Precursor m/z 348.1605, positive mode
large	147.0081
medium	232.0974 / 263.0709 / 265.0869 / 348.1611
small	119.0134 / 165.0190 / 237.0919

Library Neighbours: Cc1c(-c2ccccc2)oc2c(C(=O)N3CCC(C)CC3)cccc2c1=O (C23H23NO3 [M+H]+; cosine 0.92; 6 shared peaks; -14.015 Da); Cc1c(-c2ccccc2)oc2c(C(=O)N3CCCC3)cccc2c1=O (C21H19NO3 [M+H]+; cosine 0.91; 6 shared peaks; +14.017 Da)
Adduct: [M+H]+
Candidate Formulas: C12H22FN7O2S (-2.2 ppm), C14H25F4NO2S (-2.8 ppm), C22H21NO3 (+3.1 ppm), C14H25N3O5S (+5.0 ppm), C17H22ClN5O (+5.6 ppm); 55 CHNOPSFCl formulas within 10 ppm
Formula: C22H21NO3
Fragments: 265.0869 C17H13O3+; 263.0709 C17H11O3+
Name: 3-methyl-2-phenyl-8-(piperidine-1-carbonyl)-4H-chromen-4-one
Smiles: Cc1c(-c2ccccc2)oc2c(C(=O)N3CCCCC3)cccc2c1=O
Instrument: Bruker timsTOF Pro 2
Collision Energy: 40 eV
Ccs: 181.7
